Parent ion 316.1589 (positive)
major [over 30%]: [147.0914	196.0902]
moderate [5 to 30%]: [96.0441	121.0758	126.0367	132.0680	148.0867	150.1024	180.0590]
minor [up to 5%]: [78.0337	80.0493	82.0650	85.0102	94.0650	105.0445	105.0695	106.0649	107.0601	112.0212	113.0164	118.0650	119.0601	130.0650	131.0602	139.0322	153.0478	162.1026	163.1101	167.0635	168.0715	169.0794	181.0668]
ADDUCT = [M+H]+
CANDIDATE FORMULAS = C16H21N5S (-0.5 ppm), C13H19F2N5O2 (+3.0 ppm), C18H22ClN3 (+4.4 ppm); 17 CHNOPSFCl formulas within 5 ppm
FORMULA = C16H21N5S
PRECURSOR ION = C16H22N5S+
FRAGMENTS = 196.0902 C9H14N3S+, 180.0590 C8H10N3S+, 150.1024 C8H12N3+, 147.0914 C9H11N2+, 121.0758 C7H9N2+
SMILES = CSc1nc(C)c(C)c(N2CCN(c3ccccn3)CC2)n1
INSTRUMENT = Orbitrap ID-X
COLLISION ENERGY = 60% (normalized)
